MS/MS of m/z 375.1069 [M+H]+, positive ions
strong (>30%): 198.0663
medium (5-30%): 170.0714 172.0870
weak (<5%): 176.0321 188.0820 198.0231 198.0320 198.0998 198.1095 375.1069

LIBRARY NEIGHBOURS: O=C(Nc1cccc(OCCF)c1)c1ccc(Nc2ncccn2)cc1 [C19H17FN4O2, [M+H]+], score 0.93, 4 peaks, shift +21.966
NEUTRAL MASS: 374.0991
CANDIDATE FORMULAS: C18H13F3N4O2 (+1.5 ppm), C11H20ClFN4O7 (-2.2 ppm), C20H22O3S2 (-3.8 ppm), C11H24FN4O3PS2 (-4.1 ppm), C12H24ClFN4O2S2 (-4.5 ppm); 75 CHNOPSFCl formulas within 5 ppm
FORMULA: C18H13F3N4O2
SMILES: O=C(Nc1ccc(OC(F)F)cc1F)c1cccc(Nc2ncccn2)c1
INSTRUMENT: Orbitrap ID-X
COLLISION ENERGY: NCE 30%
